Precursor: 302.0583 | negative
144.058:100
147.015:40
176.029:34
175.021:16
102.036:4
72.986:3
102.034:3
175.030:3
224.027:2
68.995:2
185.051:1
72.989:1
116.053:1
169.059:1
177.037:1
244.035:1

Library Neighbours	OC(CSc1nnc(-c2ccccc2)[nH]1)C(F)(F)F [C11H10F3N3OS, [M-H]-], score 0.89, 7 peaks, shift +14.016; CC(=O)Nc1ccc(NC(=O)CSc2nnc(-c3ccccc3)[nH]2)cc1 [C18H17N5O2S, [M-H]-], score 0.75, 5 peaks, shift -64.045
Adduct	[M-H]-
Formula	C12H12F3N3OS
Groups	alcohol; thioether; benzene ring; trifluoromethyl
Smiles	OC(CSc1nnc(-c2ccccc2)[nH]1)CC(F)(F)F
Instrument	Bruker timsTOF Pro 2
Collision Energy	60 eV
Ccs	163.8
